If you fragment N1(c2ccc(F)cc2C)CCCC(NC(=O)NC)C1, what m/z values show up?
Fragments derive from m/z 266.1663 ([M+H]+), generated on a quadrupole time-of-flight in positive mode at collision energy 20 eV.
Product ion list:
strong (>30%): 192.119 266.167 235.125
medium (5-30%): 209.146
weak (<5%): 141.103 177.096
Ion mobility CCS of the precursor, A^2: 158.2
